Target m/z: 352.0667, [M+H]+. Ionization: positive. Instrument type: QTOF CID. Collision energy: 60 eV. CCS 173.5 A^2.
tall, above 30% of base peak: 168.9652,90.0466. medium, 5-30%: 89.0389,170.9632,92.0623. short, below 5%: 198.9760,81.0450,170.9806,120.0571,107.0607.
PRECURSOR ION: C15H19BrN3O2+
FRAGMENTS: 198.9760 C8H8BrO+, 168.9652 C7H6Br+, 92.0623 C7H8+, 90.0466 C7H6+, 89.0389 C7H5+, 81.0450 C4H5N2+
FORMULA: C15H18BrN3O2
SMILES: COc1ccc(Br)cc1CNC1CCOC1c1ccn[nH]1
